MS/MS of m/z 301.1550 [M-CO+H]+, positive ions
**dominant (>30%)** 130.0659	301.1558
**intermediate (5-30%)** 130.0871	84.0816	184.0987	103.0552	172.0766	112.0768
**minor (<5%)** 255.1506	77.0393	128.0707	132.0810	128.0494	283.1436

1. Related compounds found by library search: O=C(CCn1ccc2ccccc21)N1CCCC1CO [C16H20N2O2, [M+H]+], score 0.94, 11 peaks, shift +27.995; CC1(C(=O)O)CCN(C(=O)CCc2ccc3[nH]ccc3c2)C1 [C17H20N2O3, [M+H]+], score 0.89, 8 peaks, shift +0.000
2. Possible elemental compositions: C18H20N2O4 (+1.0 ppm), C12H21N6O3P (+4.2 ppm), C17H25ClO4 (-4.6 ppm), C18H21ClN4 (-8.6 ppm); 51 CHNOPSFCl formulas within 10 ppm
3. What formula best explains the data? C18H20N2O4
4. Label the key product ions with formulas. 255.1506 C16H19N2O+, 184.0987 C9H14NO3+, 172.0766 C11H10NO+, 130.0871 C6H12NO2+, 130.0659 C9H8N+, 112.0768 C6H10NO+, 84.0816 C5H10N+, 77.0393 C6H5+
5. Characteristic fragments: 84.0816 = tetrahydropyridinium (piperidine type); 77.0393 = phenyl
6. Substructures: carboxylic acid, amide, benzene ring, piperidine
7. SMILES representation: O=C(O)C1CCCN(C(=O)CCc2ncc(-c3ccccc3)o2)C1
8. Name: 1-[3-(5-phenyl-1,3-oxazol-2-yl)propanoyl]piperidine-3-carboxylic acid
9. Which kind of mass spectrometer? Bruker timsTOF Pro 2
10. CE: 20/40/60 eV combined
11. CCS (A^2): 168.0
